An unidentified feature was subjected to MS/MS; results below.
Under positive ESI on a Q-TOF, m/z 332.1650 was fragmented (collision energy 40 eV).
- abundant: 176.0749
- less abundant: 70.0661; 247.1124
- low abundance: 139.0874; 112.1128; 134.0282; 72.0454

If [M+H]+ is correct, the neutral compound is 332.1650 - 1.0073 = 331.1577 Da.
Considering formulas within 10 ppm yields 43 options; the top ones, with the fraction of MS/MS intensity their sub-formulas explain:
C11H26FN3O5S 0.0 ppm, 100%
C13H23FN5O2P +1.2 ppm, 100%
C12H19F2N7O2 +2.7 ppm, 100%
C14H25N3O4S +3.5 ppm, 100%
C15H18FN7O +6.2 ppm, 100%
Fragment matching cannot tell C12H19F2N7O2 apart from C14H25N3O4S; the correct formula is C14H25N3O4S (+3.5 ppm, RDBE 4).
Explained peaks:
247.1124 C10H19N2O3S+, loss of C4H7NO
176.0749 C7H14NO2S+, loss of C7H12N2O2
139.0874 C7H11N2O+, loss of C7H15NO3S
70.0661 C4H8N+, loss of C10H18N2O4S; pyrrolinium (proline/pyrrolidine immonium)
Match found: C14H25N3O4S / C1CN(C(=O)C2CCCN2S(=O)(=O)CCC)CN1C(=O)CC
